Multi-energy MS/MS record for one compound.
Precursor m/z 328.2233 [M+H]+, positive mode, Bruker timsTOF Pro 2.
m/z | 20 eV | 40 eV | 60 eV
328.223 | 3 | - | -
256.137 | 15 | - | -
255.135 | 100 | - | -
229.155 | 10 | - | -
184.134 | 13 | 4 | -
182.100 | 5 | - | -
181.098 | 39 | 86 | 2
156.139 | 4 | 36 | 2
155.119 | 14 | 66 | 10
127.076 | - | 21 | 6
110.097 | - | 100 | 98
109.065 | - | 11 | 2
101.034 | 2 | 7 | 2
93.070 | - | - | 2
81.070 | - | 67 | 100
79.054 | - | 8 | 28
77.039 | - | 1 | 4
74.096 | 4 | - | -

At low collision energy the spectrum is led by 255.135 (C12H19N2O4+); at high energy, 81.070 (C6H9+) takes over.
FRAGMENTS: 255.135 C12H19N2O4+; 184.134 C10H18NO2+; 181.098 C9H13N2O2+; 156.139 C9H18NO+; 155.119 C8H15N2O+; 127.076 C7H11O2+; 110.097 C7H12N+; 109.065 C7H9O+
FORMULA: C16H29N3O4
SMILES: CCOC(=O)C1(NCC(=O)NC(=O)NC(C)(C)C)CCCCC1
